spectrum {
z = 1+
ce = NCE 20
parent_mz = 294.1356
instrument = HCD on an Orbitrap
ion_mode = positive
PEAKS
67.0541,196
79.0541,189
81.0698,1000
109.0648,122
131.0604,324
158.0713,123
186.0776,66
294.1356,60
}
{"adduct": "[M+H]+", "formula": "C16H15N5O", "smiles": "c1ccc(-c2n[nH]nc2-c2noc(C3CC4(CC4)C3)n2)cc1"}
